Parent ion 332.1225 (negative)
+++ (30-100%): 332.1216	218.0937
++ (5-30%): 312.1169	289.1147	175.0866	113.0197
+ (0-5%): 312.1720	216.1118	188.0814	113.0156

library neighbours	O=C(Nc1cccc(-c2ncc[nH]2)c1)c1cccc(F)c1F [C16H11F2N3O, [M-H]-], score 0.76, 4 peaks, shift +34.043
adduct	[M-H]-
formula	C17H17F2N3O2
fragments	312.1169 C17H15FN3O2-; 289.1147 C16H15F2N2O-; 218.0937 C11H12N3O2-; 188.0814 C10H10N3O-; 175.0866 C10H11N2O-; 113.0197 C6H3F2-
groups	amide; aniline nitrogen; benzene ring; aryl fluoride
smiles	CN(CC(N)=O)C(=O)c1cccc(NCc2cc(F)ccc2F)c1
name	2-[1-(3-{[(2,5-difluorophenyl)methyl]amino}phenyl)-N-methylformamido]acetamide
instrument	Bruker timsTOF Pro 2
collision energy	20 eV
ccs	175.2
